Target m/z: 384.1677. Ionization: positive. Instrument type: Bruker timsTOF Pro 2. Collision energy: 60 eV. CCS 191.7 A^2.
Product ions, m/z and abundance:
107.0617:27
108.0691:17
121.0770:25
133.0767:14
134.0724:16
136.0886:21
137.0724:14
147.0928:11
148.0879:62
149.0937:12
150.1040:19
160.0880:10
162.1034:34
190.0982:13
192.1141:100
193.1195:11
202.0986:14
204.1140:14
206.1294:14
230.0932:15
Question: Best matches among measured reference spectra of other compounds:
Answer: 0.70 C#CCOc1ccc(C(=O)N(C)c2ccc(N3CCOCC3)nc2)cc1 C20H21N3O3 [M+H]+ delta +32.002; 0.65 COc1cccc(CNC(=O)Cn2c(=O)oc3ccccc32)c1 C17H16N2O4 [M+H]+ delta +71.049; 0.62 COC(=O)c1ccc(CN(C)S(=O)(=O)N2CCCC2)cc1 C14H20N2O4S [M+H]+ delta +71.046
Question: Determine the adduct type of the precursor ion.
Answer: [M+H]+
Question: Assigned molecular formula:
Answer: C19H21N5O4
Question: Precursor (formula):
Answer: C19H22N5O4+
Question: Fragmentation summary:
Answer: 192.1141 C10H14N3O+, 162.1034 C9H12N3+, 148.0879 C8H10N3+, 121.0770 C7H9N2+, 107.0617 C6H7N2+
Question: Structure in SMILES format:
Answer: CN(C(=O)CCc1nc(-c2ccoc2)no1)c1ccc(N2CCOCC2)nc1
